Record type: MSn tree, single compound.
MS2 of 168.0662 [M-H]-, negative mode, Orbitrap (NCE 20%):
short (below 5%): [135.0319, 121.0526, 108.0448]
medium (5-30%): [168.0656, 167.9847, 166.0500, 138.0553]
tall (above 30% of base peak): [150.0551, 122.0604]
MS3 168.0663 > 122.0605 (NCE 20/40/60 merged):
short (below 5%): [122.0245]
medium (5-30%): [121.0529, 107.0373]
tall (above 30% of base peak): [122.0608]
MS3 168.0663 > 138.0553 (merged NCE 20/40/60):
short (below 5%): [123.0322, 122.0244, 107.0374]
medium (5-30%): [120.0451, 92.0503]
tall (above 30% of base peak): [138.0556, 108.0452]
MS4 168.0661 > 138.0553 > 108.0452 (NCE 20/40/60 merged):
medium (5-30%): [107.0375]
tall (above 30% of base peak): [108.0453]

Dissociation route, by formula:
C8H10NO3- -(CH2O2)-> C7H8NO-
C8H10NO3- -(CH2O)-> C7H8NO2- -(CH2O)-> C6H6NO-
1. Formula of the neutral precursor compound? C8H11NO3
2. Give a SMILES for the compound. c1(O)c(C)ncc(CO)c1CO
3. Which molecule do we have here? pyridoxine
